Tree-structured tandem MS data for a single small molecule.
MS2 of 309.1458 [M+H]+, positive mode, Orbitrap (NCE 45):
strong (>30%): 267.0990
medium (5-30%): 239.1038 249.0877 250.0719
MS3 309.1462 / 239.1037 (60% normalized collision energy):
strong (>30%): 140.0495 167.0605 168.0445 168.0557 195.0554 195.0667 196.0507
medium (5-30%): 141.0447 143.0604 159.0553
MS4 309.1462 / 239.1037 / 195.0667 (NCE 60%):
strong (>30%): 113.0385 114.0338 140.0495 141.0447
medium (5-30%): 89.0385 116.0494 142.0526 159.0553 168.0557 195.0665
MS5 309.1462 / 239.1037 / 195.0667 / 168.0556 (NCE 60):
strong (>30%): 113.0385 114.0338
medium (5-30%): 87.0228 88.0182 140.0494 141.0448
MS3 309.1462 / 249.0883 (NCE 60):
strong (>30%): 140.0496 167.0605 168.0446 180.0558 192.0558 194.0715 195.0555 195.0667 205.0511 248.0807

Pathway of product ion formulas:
C16H17N6O+, minus C4H6O gives C12H11N6+, minus CH4N2 gives C11H7N4+, minus CHN gives C10H6N3+
C16H17N6O+, minus C3H8O gives C13H9N6+
Which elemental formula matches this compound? C16H16N6O. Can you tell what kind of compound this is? Indoles and derivatives / Hydroxyindoles. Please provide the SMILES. CC(C)n1nc(-c2cc3cc(O)ccc3[nH]2)c2c(N)ncnc21.
